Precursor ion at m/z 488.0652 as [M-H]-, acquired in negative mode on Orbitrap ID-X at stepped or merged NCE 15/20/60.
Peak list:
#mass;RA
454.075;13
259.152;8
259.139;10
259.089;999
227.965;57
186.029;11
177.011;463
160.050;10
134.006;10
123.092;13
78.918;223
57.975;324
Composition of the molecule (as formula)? C22H24BrN3O3S
SMILES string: COc1ccc(C(=O)NC(=S)Nc2ccccc2C(=O)NC2CCCCC2)cc1Br
